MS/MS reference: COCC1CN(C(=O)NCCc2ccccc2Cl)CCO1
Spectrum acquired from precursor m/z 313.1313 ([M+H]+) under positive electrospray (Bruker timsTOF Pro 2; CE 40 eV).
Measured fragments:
70.0647 (4, C4H8N+), 72.0805 (4, C4H10N+), 74.0596 (64, C3H8NO+), 77.0381 (2, C6H5+), 80.0486 (4, C5H6N+), 82.0647 (9, C5H8N+), 98.0598 (3, C5H8NO+), 100.0758 (100, C5H10NO+), 102.0550 (5, C4H8NO2+), 103.0545 (14, C8H7+), 114.0555 (2, C5H8NO2+), 132.1021 (84, C6H14NO2+), 139.0310 (24, C8H8Cl+), 182.0368 (2, C9H9ClNO+)
